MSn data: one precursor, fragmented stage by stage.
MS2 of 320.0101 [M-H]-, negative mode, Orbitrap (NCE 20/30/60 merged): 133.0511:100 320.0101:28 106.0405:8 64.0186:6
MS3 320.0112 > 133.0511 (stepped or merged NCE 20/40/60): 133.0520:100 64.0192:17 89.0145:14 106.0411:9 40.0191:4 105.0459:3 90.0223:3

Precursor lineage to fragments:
C13H8Cl2N5O- -(C7H3Cl2NO)-> C6H5N4-
Identify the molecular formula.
C13H9Cl2N5O
Connectivity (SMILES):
Cc1nnc2ccc(C(=O)Nc3cccc(Cl)c3Cl)nn12
